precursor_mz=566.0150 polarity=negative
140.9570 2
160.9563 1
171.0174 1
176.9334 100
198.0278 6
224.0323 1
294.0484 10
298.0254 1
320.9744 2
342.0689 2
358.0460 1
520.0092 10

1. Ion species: [M+HCOO]-
2. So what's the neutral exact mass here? 521.0191
3. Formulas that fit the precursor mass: C14H11F4N3O14 (-1.8 ppm), C20H14ClF5N3O2PS (+2.9 ppm), C15H15ClF2N9O2PS2 (-3.1 ppm), C20H16Cl2F3N3O4S (-4.4 ppm); 279 CHNOPSFCl formulas within 5 ppm
4. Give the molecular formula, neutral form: C20H16Cl2F3N3O4S
5. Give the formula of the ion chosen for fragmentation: C21H17Cl2F3N3O6S-
6. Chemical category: Triazoles
7. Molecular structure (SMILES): OCC1OC(Sc2ccc(Cl)c(Cl)c2)C(O)C(n2cc(-c3cc(F)c(F)c(F)c3)nn2)C1O
8. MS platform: Orbitrap ID-X
9. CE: stepped or merged NCE 15/20/60
